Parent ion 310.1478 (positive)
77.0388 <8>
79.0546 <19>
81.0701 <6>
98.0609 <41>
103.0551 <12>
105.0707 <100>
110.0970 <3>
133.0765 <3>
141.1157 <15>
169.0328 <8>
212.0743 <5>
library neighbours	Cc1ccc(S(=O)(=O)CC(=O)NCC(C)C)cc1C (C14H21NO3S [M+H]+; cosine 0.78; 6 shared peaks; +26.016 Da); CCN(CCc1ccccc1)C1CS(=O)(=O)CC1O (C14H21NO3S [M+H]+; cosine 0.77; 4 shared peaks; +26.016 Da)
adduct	[M+H]+
formula	C16H23NO3S
fragments	105.0707 C8H9+; 98.0609 C5H8NO+; 79.0546 C6H7+
rdbe	6
smiles	CCc1cccc(S(=O)(=O)N2CCOC3CCCCC32)c1
name	4-(3-ethylbenzenesulfonyl)-octahydro-2H-1,4-benzoxazine
instrument	Bruker timsTOF Pro 2
collision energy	40 eV
ccs	168.4
